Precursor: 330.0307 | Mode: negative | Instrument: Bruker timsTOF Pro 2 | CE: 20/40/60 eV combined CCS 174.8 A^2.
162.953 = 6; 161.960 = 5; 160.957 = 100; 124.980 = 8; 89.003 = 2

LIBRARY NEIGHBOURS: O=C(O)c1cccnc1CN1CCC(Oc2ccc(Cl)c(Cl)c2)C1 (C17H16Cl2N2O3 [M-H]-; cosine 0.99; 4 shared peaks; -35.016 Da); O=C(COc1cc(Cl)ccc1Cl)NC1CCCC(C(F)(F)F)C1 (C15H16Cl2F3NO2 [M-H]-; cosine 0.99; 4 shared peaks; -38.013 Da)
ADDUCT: [M-H]-
CANDIDATE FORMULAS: C14H15Cl2NO4 (+0.5 ppm), C9H17NO8S2 (-4.8 ppm), C7H12Cl2FN7O3 (+5.2 ppm), C10H11Cl2N7O2 (+8.6 ppm); 89 CHNOPSFCl formulas within 10 ppm
FORMULA: C14H15Cl2NO4
FRAGMENTS: 160.957 C6H3Cl2O-, 124.980 C6H2ClO-
SMILES: O=C(O)C1CCCCN1C(=O)COc1cc(Cl)cc(Cl)c1
